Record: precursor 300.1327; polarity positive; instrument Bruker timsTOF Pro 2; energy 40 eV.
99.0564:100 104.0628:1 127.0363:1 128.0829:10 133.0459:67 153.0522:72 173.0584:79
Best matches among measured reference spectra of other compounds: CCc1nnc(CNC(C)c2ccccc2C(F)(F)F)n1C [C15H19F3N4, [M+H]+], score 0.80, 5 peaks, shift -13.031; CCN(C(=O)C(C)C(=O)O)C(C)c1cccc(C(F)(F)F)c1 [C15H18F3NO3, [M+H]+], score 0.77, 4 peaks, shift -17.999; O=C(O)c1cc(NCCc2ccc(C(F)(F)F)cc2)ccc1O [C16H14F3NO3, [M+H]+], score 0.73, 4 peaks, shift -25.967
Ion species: [M+H]+
If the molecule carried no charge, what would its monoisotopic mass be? 299.1245
What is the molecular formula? C14H16F3N3O
Q: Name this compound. [(5-ethyl-1,3,4-oxadiazol-2-yl)methyl][(1R)-1-[4-(trifluoromethyl)phenyl]ethyl]amine
Compound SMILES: CCc1nnc(CNC(C)c2ccc(C(F)(F)F)cc2)o1
